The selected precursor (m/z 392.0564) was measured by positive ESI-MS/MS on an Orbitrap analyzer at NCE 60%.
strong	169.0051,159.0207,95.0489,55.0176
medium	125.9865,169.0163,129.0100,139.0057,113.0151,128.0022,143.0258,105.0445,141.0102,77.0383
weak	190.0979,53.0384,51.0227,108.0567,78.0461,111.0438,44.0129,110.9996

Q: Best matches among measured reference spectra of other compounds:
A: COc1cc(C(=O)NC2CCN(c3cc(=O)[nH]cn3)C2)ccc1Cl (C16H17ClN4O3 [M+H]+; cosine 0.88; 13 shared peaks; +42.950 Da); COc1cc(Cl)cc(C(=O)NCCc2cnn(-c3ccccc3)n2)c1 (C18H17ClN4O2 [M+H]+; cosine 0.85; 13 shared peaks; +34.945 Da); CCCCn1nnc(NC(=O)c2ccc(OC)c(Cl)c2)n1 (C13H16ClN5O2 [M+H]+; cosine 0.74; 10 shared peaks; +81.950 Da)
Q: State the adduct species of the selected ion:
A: [M+H]+
Q: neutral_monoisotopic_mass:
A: 391.0490
Q: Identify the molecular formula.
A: C18H15Cl2N3O3
Q: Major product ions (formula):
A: 169.0051 C8H6ClO2+, 143.0258 C7H8ClO+, 141.0102 C7H6ClO+, 129.0100 C6H6ClO+, 113.0151 C6H6Cl+, 77.0383 C6H5+, 55.0176 C3H3O+
Q: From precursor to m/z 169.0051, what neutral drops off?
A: C10H10ClN3O
Q: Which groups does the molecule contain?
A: amide; methoxy; benzene ring; aryl chloride
Q: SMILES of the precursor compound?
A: COc1cc(C(=O)NCCc2nc(-c3cccc(Cl)c3)no2)ccc1Cl
Q: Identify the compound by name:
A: 4-chloro-N-{2-[3-(3-chlorophenyl)-1,2,4-oxadiazol-5-yl]ethyl}-3-methoxybenzamide
